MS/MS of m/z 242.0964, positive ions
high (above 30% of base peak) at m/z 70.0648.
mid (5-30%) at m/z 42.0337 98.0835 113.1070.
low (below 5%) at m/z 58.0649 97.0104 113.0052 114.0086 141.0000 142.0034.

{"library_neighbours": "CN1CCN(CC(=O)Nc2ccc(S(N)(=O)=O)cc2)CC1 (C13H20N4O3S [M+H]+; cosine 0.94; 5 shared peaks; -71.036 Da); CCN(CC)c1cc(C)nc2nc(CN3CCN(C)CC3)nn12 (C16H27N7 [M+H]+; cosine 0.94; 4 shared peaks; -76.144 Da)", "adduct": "[M+H]+", "neutral_mass": "241.0885", "formula": "C10H15N3O2S", "precursor_ion": "C10H16N3O2S+", "rdbe": "5", "smiles": "CN1CCN(Cc2nc(C(=O)O)cs2)CC1", "instrument": "Orbitrap ID-X", "collision_energy": "NCE 60%"}
